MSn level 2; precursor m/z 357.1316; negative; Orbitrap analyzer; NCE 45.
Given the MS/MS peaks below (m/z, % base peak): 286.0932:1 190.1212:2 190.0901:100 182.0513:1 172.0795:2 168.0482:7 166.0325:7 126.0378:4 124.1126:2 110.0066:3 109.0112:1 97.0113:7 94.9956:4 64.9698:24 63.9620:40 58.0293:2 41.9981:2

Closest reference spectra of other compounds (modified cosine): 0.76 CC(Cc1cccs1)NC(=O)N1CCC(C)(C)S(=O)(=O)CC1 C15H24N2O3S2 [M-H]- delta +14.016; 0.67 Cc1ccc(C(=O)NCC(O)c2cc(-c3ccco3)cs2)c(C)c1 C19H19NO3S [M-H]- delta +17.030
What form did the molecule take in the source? [M-H]-
Molecule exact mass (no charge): 358.1385
Molecular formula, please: C16H26N2O3S2
Precursor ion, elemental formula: C16H25N2O3S2-
Interpreted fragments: 190.0901 C8H16NO2S-; 168.0482 C8H10NOS-; 97.0113 C5H5S-; 64.9698 HO2S-; 63.9620 O2S-
Tentative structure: O=C(C)NCCc1ccc(S(=O)(=O)NC2CCCCCCC2)s1
